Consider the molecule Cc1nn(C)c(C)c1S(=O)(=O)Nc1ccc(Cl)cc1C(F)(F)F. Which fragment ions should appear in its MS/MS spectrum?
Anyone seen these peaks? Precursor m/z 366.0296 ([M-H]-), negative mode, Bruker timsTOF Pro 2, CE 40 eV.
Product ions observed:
Abundant, 30-100%: 366.0304, 193.9997, 172.0311
Less abundant, 5-30%: 108.0692, 192.9907, 306.0118, 262.0550, 178.9881
Low abundance, 0-5%: 123.9961, 226.0782, 107.0614, 171.0242, 157.0132, 290.9877, 173.9914
Ion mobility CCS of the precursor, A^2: 172.4
